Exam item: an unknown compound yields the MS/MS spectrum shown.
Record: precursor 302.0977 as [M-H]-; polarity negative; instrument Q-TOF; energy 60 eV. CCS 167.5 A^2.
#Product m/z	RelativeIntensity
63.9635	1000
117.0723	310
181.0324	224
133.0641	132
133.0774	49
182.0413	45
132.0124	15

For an [M-H]- ion, the uncharged species has mass 302.0977 + 1.0073 = 303.1050 Da.
Elemental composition C15H17N3O2S (+2.7 ppm, RDBE 9), picked from 44 formulas within 10 ppm.
Explaining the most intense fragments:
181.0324 C9H9O2S-, loss of C6H7N3
117.0723 C9H9-, loss of C6H7N3O2S
63.9635 O2S-, loss of C15H16N3
Assigned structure O=S(=O)(Cc1nc(C2CC2)n[nH]1)c1ccc2c(c1)CCC2; molecular formula C15H17N3O2S.
